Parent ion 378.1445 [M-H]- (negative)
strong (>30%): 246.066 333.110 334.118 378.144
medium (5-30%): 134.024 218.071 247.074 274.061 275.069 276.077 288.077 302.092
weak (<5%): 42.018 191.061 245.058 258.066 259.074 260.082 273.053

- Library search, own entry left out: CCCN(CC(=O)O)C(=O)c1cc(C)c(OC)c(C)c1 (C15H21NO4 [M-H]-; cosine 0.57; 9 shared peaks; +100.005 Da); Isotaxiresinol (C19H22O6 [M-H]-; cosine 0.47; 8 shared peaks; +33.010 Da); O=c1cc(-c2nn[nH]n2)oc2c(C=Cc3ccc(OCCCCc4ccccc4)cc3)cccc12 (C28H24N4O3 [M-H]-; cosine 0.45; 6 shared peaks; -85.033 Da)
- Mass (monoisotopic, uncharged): 379.1532
- Possible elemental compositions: C15H30N3O2PS2 (+0.2 ppm), C16H21F4N3O3 (-0.3 ppm), C14H26FN5O2S2 (+1.5 ppm), C11H22ClF4N7O (+1.9 ppm), C21H21N3O4 (-3.8 ppm); 48 CHNOPSFCl formulas within 5 ppm
- Proposed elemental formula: C21H21N3O4
- Key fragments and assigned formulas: 334.118 C19H16N3O3-, 302.092 C18H12N3O2-, 288.077 C17H10N3O2-, 276.077 C16H10N3O2-, 274.061 C16H8N3O2-, 260.082 C16H10N3O-, 258.066 C16H8N3O-, 246.066 C15H8N3O-
- Based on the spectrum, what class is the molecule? Benzodiazines
- Inferred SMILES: C(COC)Oc1cc2ncnc(Nc3cccc(C#C)c3)c2cc1OCCO
- Which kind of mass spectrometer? Orbitrap ID-X
- Which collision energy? stepped or merged NCE 20/30/60
